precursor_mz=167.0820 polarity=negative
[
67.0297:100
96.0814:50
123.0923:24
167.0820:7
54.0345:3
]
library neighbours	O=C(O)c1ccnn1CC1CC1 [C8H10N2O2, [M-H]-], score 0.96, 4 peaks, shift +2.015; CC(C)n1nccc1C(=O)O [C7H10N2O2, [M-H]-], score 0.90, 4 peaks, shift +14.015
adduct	[M-H]-
candidate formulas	C8H12N2O2 (-3.6 ppm)
formula	C8H12N2O2
fragments	123.0923 C7H11N2-; 67.0297 C3H3N2-
neutral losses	CO2 (carbon dioxide) to 123.0923
smiles	CC(C)Cn1nccc1C(=O)O
name	1-ISOBUTYL-1H-PYRAZOLE-5-CARBOXYLIC ACID
instrument	Orbitrap ID-X
collision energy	20% (normalized)
